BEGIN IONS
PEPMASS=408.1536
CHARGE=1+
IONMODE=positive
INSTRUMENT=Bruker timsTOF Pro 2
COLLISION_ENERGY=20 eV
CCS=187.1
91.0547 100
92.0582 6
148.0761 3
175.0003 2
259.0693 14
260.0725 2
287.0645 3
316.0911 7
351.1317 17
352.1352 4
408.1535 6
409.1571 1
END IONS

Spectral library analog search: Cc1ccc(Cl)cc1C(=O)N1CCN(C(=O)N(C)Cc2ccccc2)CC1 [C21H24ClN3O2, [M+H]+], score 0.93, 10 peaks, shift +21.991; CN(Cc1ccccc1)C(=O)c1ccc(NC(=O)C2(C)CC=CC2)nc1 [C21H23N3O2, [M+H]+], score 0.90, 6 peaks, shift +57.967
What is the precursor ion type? [M+H]+
Which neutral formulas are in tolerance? C20H20F3N3O3 (+1.6 ppm), C26H21N3S (+1.7 ppm), C28H19F2N (-5.5 ppm), C11H24ClF2N7O5 (-7.9 ppm); 143 CHNOPSFCl formulas within 10 ppm
Predicted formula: C20H20F3N3O3
Main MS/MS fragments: 316.0911 C13H13F3N3O3+, 259.0693 C11H10F3N2O2+, 91.0547 C7H7+
What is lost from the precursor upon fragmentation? C7H8 (toluene) to 316.0911
Are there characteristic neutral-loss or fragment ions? 91.0547 = benzyl/tropylium
Enter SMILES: CN(Cc1ccccc1)C(=O)N1CCN(C(=O)c2cc(F)c(F)c(O)c2F)CC1
